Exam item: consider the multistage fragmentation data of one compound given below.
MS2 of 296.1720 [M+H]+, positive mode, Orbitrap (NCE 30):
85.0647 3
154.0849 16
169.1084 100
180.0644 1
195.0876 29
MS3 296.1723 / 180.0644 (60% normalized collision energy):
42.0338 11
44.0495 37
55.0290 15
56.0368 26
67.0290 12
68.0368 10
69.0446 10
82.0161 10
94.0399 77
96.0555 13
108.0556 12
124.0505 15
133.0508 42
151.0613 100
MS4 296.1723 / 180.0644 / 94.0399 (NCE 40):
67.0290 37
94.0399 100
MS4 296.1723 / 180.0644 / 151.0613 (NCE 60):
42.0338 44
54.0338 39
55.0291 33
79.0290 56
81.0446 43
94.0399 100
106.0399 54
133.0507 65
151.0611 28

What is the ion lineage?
C13H22N5O3+, minus C6H14NO gives C7H8N4O2+, minus C3H4NO2 gives C4H4N3+
C13H22N5O3+, minus C6H14NO gives C7H8N4O2+, minus CHO gives C6H7N4O+
formula	C13H21N5O3
smiles	COc1ncnc(N(C)C)c1NC(=O)NC1(C)CCOC1
name	1-[4-(dimethylamino)-6-methoxypyrimidin-5-yl]-3-(3-methyloxolan-3-yl)urea
